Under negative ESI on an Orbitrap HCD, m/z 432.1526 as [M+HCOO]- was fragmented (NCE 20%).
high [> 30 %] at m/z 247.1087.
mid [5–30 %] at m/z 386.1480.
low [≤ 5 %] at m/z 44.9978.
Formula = C18H21N5O5
Fragments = 386.1480 C18H20N5O5-; 247.1087 C13H15N2O3-
Smiles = Cc1noc(CNC(=O)N2CCC(C(=O)Nc3ccc4c(c3)OCO4)CC2)n1
